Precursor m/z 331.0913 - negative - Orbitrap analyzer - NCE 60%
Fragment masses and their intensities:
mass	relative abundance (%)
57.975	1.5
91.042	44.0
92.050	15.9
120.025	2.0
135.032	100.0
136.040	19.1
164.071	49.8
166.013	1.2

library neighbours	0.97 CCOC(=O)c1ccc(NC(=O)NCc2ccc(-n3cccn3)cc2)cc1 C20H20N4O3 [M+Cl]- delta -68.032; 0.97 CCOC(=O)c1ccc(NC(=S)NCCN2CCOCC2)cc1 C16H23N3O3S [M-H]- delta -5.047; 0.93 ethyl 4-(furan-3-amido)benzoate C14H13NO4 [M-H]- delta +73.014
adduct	[M-H]-
candidate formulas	C9H21FN4O4S2 (-0.7 ppm), C12H17F5N2OS (+1.2 ppm), C17H17FN2O2S (-2.7 ppm), C15H11F3N6 (-3.5 ppm), C17H14F6 (-4.2 ppm); 42 CHNOPSFCl formulas within 5 ppm
formula	C17H17FN2O2S
smiles	CCOC(=O)c1ccc(NC(=S)NCc2ccc(F)cc2)cc1
